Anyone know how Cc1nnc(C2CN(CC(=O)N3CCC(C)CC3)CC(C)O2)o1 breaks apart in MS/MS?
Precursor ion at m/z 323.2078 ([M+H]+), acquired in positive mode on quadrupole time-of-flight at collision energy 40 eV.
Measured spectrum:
```
196.1087=783 <C9H14N3O2+>
140.0711=43 <C7H10NO2+>
112.0760=999 <C6H10NO+>
111.0556=392 <C5H7N2O+>
100.1124=41 <C6H14N+>
99.0557=38 <C4H7N2O+>
84.0808=58 <C5H10N+>
70.0652=35 <C4H8N+>
```
Collision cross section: 176.7
